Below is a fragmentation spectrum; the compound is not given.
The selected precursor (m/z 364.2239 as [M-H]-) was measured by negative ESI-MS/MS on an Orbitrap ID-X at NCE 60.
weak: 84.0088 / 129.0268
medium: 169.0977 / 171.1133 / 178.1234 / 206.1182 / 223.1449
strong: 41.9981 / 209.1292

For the [M-H]- case the neutral comes to 364.2239 + 1.0073 = 365.2312 Da.
Within 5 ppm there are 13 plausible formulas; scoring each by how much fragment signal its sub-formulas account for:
C19H31N3O4 -0.8 ppm, 98%
C13H32N7O3P +2.1 ppm, 85%
C12H31N9O2S -2.6 ppm, 85%
C12H28FN9O3 +3.5 ppm, 85%
Of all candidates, C19H31N3O4 explains the product ions best (-0.8 ppm, RDBE 6).
Top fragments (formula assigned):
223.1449 C12H19N2O2-, loss of C7H11NO2
209.1292 C11H17N2O2-, loss of C8H13NO2
206.1182 C12H16NO2-, loss of C7H14N2O2
169.0977 C8H13N2O2-, loss of C11H17NO2
41.9981 CNO-, loss of C18H30N2O3; cyanate
Likely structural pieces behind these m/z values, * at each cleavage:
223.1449 *CN1C(=O)NC2(CC(C)CC(C)(C)C2)C1=O
209.1292 *N1C(=O)NC2(CC(C)CC(C)(C)C2)C1=O
169.0977 *N(*)CC(=O)NC(C)(CO)C1CC1
In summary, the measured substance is CC1CC(C)(C)CC2(C1)NC(=O)N(CC(=O)NC(C)(CO)C1CC1)C2=O, of composition C19H31N3O4.
